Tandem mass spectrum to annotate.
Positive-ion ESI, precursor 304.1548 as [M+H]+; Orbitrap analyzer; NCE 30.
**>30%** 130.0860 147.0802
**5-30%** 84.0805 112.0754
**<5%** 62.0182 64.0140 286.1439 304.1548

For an [M+H]+ ion, the uncharged species has mass 304.1548 - 1.0073 = 303.1475 Da.
Formula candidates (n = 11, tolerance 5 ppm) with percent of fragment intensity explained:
C10H21N7O2S -0.7 ppm, 99%
C8H23FN5O4P +1.2 ppm, 91%
C17H21NO4 +1.5 ppm, 99%
C11H22N5O3P +4.9 ppm, 98%
Fragment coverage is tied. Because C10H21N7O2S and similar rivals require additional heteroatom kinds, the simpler C17H21NO4 is chosen (+1.5 ppm; RDBE 8).
Peak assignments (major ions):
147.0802 C10H11O+, loss of C7H11NO3
130.0860 C6H12NO2+, loss of C11H10O2
112.0754 C6H10NO+, loss of C11H12O3
84.0805 C5H10N+, loss of C12H12O4; tetrahydropyridinium (piperidine type)
Matched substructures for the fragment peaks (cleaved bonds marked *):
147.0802 *C1CCCc2c(O)cccc21
130.0860 *N1CCCC(C(=O)O)C1
84.0805 *C1CCCN(*)C1
Pretty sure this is O=C(C1CCCc2c(O)cccc21)N1CCCC(C(=O)O)C1 - formula checks out as C17H21NO4.
